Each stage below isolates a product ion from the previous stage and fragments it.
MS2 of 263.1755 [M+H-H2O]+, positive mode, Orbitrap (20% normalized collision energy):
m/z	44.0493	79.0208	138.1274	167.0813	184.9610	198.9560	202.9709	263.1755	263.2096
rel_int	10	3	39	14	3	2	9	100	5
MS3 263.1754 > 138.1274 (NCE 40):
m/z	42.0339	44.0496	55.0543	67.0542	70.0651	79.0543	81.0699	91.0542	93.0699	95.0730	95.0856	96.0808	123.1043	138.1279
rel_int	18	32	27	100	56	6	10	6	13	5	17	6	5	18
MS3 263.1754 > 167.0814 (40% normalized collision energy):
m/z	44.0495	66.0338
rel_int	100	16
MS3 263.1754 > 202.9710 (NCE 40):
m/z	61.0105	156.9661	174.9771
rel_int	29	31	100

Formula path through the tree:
C15H23N2O2+ -(C6H7NO2)-> C9H16N+
C15H23N2O2+ -(C7H12)-> C8H11N2O2+
Determine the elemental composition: C15H24N2O3
Give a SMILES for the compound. CC(C)(O)C1CCN(Cc2noc3c2COCC3)CC1
